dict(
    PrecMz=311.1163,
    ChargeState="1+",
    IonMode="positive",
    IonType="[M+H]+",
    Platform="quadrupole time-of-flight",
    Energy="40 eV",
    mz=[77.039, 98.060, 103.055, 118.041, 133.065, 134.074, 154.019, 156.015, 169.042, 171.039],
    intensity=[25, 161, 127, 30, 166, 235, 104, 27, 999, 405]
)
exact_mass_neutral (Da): 310.1084. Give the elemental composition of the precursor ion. C15H20ClN2O3+. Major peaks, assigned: 169.042 C9H10ClO+, 154.019 C8H7ClO+, 133.065 C9H9O+, 103.055 C8H7+, 98.060 C5H8NO+. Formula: C15H19ClN2O3. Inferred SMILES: COc1ccc(CCNC(=O)C2CC(=O)N(C)C2)c(Cl)c1.
